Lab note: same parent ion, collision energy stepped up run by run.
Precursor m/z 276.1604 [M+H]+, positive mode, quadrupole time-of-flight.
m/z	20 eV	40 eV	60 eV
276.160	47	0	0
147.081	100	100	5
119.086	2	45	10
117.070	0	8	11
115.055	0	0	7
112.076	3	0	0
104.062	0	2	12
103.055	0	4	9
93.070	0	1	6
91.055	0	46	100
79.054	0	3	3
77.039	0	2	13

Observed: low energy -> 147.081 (C10H11O+) base peak; high energy -> 91.055 (C7H7+) base peak.
1. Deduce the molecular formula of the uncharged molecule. C16H21NO3
2. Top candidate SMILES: CC(C)c1cccc(C(=O)N2CCC(C(=O)O)CC2)c1
3. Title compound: 1-[3-(propan-2-yl)benzoyl]piperidine-4-carboxylic acid
